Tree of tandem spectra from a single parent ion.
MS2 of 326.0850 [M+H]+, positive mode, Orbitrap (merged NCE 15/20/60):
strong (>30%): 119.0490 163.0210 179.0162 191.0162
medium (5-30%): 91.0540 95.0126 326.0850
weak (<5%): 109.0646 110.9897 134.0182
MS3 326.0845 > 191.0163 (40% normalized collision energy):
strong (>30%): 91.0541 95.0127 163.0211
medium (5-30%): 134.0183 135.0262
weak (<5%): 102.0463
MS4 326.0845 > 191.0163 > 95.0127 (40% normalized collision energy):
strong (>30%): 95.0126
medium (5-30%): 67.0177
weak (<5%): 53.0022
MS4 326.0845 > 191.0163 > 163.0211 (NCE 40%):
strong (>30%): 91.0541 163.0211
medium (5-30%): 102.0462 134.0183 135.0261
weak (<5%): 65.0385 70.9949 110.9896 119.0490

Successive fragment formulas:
C18H16NO3S+ -(C8H9NO)-> C10H7O2S+ -(C5H4S)-> C5H3O2+
C18H16NO3S+ -(C8H9NO)-> C10H7O2S+ -(CO)-> C9H7OS+
FORMULA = C18H15NO3S
SMILES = Cc1ccccc1C(=O)NCc1ccc(C(=O)c2ccco2)s1
